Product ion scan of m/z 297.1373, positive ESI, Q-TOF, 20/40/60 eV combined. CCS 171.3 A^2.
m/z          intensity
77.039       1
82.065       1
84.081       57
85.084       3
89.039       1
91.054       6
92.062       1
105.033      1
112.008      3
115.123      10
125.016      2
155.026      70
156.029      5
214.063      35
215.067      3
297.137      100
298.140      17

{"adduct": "[M+H]+", "formula": "C15H21ClN2O2", "rdbe": "6", "smiles": "COc1ccc(CC(=O)N(C)C2CCNCC2)c(Cl)c1"}
